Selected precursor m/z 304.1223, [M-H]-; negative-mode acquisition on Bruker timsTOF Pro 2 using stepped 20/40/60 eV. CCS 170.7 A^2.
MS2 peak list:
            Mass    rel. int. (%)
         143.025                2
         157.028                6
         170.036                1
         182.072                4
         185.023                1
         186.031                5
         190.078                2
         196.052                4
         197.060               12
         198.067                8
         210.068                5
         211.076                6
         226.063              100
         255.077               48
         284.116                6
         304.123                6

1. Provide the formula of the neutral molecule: C14H16FN5O2
2. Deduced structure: c1(C2CC2)nnnn1-c1ccc(F)c(NC(=O)COCC)c1
